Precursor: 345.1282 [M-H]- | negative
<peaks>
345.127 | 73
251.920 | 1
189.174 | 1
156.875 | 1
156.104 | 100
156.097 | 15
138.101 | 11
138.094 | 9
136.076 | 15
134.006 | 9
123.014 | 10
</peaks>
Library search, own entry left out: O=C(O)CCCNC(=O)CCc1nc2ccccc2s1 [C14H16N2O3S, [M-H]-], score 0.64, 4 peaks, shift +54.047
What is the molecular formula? C18H22N2O3S
Ion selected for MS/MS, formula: C18H21N2O3S-
Annotated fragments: 156.104 C8H14NO2-, 138.094 C8H12NO-, 136.076 C8H10NO-, 134.006 C7H4NS-
Q: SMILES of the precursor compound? O=C(O)CCC1CCCCN1C(=O)CCc1nc2ccccc2s1
MS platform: Bruker timsTOF Pro 2
Collision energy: 20/40/60 eV combined
CCS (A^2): 197.3
